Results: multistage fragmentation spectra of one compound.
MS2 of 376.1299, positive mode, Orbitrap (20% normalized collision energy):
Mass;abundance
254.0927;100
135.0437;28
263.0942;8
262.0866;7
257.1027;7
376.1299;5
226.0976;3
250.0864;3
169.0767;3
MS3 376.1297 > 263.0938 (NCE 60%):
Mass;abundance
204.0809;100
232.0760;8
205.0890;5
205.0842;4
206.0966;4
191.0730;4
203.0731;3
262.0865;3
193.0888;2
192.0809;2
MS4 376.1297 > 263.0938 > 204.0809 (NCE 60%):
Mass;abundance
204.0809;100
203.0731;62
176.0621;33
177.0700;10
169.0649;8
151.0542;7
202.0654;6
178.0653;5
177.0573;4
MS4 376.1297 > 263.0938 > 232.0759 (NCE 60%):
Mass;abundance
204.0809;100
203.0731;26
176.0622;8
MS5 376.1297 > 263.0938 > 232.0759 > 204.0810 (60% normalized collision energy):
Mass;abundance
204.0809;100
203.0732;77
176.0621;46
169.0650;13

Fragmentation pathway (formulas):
C21H18N3O4+ -(C4H5N2O2)-> C17H13NO2+ -(C2H3O2)-> C15H10N+
C21H18N3O4+ -(C4H5N2O2)-> C17H13NO2+ -(CH3O)-> C16H10NO+ -(CO)-> C15H10N+
Q: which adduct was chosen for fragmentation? [M+H]+. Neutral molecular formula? C21H17N3O4. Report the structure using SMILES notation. O=C1NCC(=O)N2C1Cc1c([nH]c3ccccc13)C2c1ccc2c(c1)OCO2. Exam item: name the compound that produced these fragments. Nortadalafil.
